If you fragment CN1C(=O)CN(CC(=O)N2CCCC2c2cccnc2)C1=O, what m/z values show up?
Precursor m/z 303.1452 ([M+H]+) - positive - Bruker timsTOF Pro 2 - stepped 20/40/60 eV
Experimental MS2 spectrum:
+++ (>30%): 127.0505; 303.1455
++ (5-30%): 115.0546; 117.0577; 118.0651; 130.0655; 132.0810
+ (<5%): 149.1075
CCS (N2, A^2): 168.4
